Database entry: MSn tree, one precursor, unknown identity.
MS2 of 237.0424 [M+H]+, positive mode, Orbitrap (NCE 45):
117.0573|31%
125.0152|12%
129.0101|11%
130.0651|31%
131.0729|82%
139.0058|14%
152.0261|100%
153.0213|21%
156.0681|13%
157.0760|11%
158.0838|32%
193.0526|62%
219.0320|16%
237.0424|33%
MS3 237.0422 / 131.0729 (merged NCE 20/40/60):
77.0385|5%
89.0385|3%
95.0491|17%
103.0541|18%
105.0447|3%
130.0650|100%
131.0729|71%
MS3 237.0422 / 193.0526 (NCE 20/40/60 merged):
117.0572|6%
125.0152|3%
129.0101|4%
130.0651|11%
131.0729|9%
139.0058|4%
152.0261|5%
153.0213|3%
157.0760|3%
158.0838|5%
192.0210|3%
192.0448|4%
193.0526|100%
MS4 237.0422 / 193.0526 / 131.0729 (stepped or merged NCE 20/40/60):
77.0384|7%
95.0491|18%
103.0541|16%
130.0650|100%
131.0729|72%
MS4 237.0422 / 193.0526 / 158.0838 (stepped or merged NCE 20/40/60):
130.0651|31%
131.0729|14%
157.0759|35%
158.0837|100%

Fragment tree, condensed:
C11H10ClN2O2+, minus CO2 gives C10H10ClN2+, minus Cl gives C10H10N2+
- Provide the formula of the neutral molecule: C11H9ClN2O2
- Structure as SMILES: Cc1c(C(=O)O)cnn1-c1ccc(Cl)cc1
